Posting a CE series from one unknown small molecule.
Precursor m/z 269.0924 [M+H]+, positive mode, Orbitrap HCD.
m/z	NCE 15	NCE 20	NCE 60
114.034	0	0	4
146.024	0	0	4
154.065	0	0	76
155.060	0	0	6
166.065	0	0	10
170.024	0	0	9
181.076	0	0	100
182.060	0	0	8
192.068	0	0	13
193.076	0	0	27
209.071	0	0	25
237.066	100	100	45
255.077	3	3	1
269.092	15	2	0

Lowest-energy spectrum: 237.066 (C14H9N2O2+) on top. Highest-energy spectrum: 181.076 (C12H9N2+) on top.
fragments: 237.066 C14H9N2O2+, 209.071 C13H9N2O+, 193.076 C13H9N2+, 192.068 C13H8N2+, 181.076 C12H9N2+
formula: C15H12N2O3
class: Organoheterocyclic compounds > Isoquinolines and derivatives > Isoquinolones and derivatives
name: methyl 1-oxo-4-(1H-pyrrol-2-yl)-2H-isoquinoline-3-carboxylate
smiles: COC(=O)c1[nH]c(=O)c2ccccc2c1-c1ccc[nH]1
